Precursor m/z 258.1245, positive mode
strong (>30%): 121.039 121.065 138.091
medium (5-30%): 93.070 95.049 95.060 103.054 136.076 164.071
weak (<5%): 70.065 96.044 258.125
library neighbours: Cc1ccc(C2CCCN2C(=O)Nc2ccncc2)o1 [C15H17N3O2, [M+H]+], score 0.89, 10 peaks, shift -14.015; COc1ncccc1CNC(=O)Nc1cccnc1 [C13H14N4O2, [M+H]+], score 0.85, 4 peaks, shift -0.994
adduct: [M+H]+
formula: C14H15N3O2
fragments: 138.091 C8H12NO+; 121.065 C8H9O+; 121.039 C6H5N2O+
smiles: n1ccc(NC(=O)N2CCCC2c2ccco2)cc1
name: 2-(furan-2-yl)-N-(pyridin-4-yl)pyrrolidine-1-carboxamide
instrument: Orbitrap ID-X
collision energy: 30% (normalized)
